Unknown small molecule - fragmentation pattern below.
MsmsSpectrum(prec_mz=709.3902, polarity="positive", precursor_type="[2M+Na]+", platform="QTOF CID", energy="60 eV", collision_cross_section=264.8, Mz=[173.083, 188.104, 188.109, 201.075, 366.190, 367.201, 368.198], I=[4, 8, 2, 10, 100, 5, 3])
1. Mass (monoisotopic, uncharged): 343.2008
2. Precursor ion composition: C36H50N10NaO4+
3. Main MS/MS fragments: 366.190 C18H25N5NaO2+; 201.075 C8H10N4NaO+; 188.104 C10H15NNaO+
4. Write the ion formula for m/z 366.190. C18H25N5NaO2+
5. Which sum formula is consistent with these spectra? C18H25N5O2
6. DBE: 9
7. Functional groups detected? urea; benzene ring
8. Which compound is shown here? 3-{2-methyl-5H,6H,7H,8H-[1,2,4]triazolo[1,5-a]pyridin-8-yl}-1-(3-phenoxybutan-2-yl)urea
9. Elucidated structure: Cc1nc2n(n1)CCCC2NC(=O)NC(C)C(C)Oc1ccccc1
